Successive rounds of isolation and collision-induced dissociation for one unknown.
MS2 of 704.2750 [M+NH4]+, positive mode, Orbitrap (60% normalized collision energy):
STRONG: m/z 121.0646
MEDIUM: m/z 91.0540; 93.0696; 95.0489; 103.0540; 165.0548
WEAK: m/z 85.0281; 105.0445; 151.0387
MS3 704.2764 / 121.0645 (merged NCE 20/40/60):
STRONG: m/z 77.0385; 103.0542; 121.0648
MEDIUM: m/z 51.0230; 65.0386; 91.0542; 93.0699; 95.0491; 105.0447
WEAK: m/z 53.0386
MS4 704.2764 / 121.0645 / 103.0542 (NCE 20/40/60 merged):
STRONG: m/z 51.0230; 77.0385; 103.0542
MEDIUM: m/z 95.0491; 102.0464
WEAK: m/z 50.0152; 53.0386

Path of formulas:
C31H46NO17+, minus C23H37NO16 gives C8H9O+, minus H2O gives C8H7+
Q: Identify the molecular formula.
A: C31H42O17
Q: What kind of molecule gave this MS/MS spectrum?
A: Terpene glycosides
Q: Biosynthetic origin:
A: Terpenoids / Monoterpenoids
Q: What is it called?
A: Excelside b
Q: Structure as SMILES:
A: CC=C1C(OC2OC(COC3OC(CO)C(O)C(O)C3O)C(O)C(O)C2O)OC=C(C(=O)OC)C1CC(=O)OCCc1ccc(O)cc1
